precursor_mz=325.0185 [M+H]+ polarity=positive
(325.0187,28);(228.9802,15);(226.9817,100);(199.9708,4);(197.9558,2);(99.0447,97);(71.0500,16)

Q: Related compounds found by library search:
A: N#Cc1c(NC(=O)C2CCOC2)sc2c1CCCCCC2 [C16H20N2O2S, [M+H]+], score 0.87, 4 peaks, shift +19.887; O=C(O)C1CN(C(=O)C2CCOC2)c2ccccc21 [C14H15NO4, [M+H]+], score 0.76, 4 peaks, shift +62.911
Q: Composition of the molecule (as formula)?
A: C13H13BrN2O3
Q: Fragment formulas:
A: 226.9817 C8H8BrN2O+, 71.0500 C4H7O+
Q: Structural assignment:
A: COc1ccc(Br)cc1-c1noc(C2CCOC2)n1
Q: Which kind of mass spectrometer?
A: Bruker timsTOF Pro 2
Q: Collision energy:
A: 20 eV
Q: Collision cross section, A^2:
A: 162.3
